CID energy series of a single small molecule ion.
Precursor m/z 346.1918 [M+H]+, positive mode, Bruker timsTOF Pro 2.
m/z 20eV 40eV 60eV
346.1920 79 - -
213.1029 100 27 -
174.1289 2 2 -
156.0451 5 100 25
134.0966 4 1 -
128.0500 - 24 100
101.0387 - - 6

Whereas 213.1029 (C13H13N2O+) is the most intense fragment under gentle conditions, 128.0500 (C9H6N+) prevails under harsh ones.
Q: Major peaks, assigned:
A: 213.1029 C13H13N2O+; 156.0451 C10H6NO+; 128.0500 C9H6N+
Q: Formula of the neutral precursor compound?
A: C22H23N3O
Q: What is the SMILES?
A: CC(CNC(=O)c1cccc2ncccc12)N1CCc2ccccc2C1
